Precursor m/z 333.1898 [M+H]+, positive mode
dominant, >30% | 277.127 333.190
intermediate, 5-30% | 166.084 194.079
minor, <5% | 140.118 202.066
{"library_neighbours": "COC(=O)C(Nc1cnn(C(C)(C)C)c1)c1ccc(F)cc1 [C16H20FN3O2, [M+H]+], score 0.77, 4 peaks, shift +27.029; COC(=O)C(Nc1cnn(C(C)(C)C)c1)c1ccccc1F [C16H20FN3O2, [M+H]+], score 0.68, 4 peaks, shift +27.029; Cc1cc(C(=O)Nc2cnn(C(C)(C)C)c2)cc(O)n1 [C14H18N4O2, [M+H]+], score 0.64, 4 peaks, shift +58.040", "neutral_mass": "332.1824", "formula": "C15H23F3N4O", "fragments": "277.127 C11H16F3N4O+, 194.079 C8H11F3NO+, 166.084 C7H11F3N+, 140.118 C7H14N3+", "smiles": "c1nn(C(C)(C)C)cc1NC(=O)C1CCCN(CC(F)(F)F)C1", "instrument": "Orbitrap ID-X", "collision_energy": "NCE 20%"}
